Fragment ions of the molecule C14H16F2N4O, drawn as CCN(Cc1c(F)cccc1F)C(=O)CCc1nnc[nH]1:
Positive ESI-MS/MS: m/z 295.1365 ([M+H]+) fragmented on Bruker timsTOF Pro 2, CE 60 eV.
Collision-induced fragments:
127.036 = 999 / 124.051 = 42 / 107.029 = 60 / 101.020 = 84 / 96.056 = 491 /
70.041 = 29
CCS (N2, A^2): 165.3
